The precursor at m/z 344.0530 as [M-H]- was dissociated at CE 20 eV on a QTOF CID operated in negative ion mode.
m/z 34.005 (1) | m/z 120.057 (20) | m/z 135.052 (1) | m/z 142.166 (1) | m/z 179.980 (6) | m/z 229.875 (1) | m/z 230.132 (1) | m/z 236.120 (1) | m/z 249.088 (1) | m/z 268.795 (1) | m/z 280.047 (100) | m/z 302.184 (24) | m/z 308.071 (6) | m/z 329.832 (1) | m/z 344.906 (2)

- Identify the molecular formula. C13H11ClF3N5O
- PRECURSOR_FORMULA: C13H10ClF3N5O-
- Fragment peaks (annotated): 120.057 C6H6N3-
- What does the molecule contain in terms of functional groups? amide; pyridine; trifluoromethyl; aryl chloride
- Predicted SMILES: O=C(NC1(c2nnc[nH]2)CCC1)c1ncc(C(F)(F)F)cc1Cl
- Name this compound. 3-chloro-N-[1-(4H-1,2,4-triazol-3-yl)cyclobutyl]-5-(trifluoromethyl)pyridine-2-carboxamide
